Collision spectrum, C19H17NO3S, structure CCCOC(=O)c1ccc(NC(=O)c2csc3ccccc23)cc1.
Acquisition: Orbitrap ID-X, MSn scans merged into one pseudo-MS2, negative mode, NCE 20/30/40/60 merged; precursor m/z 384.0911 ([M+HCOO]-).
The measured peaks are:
# LARGE [> 30 %]
133.0112 [C8H5S-] / 338.0856 [C19H16NO3S-]
# MEDIUM [5–30 %]
56.9803
# SMALL [≤ 5 %]
41.9980 [CNO-] / 295.0789
